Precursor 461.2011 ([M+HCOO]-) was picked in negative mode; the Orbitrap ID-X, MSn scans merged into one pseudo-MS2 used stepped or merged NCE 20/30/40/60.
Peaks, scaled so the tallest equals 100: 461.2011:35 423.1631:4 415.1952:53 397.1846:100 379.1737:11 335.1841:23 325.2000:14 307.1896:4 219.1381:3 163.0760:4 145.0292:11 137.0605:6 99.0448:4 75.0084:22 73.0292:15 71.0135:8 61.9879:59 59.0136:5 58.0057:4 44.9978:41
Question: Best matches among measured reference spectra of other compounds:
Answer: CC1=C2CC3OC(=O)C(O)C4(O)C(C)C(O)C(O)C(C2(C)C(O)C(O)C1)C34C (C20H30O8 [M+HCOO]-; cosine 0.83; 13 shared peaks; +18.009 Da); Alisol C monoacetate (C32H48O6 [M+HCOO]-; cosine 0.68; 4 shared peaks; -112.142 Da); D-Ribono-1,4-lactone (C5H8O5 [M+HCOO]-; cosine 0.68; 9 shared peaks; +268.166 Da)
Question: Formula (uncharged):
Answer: C20H32O9
Question: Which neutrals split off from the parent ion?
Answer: CH2O2 (formic acid from the adduct) to 415.1952
Question: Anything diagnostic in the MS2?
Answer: 59.0136 = acetate or sugar cross-ring ion
Question: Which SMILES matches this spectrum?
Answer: CC1C(O)C(O)C2C3(C)C(O)C(O)CC(C)(O)C3CC3OC(=O)C(O)C1(O)C32C
